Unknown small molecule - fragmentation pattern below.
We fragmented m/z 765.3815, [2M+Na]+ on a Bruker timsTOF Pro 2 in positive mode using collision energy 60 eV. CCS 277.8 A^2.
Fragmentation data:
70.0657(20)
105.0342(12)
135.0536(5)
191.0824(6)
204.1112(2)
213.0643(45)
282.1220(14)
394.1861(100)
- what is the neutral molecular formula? C19H25N5O3
- Structure, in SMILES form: CC(C)c1nc(C2CCCN2C(=O)NCCNC(=O)c2ccccc2)no1
